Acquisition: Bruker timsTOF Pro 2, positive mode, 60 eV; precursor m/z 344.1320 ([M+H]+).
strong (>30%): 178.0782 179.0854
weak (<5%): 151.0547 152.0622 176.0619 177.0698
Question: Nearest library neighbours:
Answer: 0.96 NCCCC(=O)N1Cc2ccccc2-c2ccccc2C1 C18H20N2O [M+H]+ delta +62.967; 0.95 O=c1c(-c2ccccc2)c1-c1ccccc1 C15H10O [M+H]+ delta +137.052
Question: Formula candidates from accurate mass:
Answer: C19H21NO3S (+1.5 ppm), C12H26NO6PS (+8.4 ppm), C17H20F3NOS (+8.6 ppm); 65 CHNOPSFCl formulas within 10 ppm
Question: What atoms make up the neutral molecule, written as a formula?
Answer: C19H21NO3S
Question: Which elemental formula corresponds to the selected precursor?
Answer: C19H22NO3S+
Question: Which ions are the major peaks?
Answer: 179.0854 C14H11+; 178.0782 C14H10+; 177.0698 C14H9+
Question: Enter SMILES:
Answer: C(C(=O)N1Cc2ccccc2-c2ccccc2C1)S(=O)(=O)CCC
Question: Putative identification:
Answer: 1-{9-azatricyclo[9.4.0.0,2,7]pentadeca-1(15),2,4,6,11,13-hexaen-9-yl}-2-(propane-1-sulfonyl)ethan-1-one
